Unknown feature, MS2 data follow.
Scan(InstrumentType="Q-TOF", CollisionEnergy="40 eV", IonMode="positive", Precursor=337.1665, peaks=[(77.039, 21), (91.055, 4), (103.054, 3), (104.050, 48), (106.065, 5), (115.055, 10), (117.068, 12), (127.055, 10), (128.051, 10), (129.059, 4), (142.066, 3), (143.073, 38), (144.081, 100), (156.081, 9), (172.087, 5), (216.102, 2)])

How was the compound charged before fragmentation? [M+H]+
What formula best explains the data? C19H20N4O2
Suggested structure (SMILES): COC(=O)Cc1cccc(NC(C)c2cn(-c3ccccc3)nn2)c1
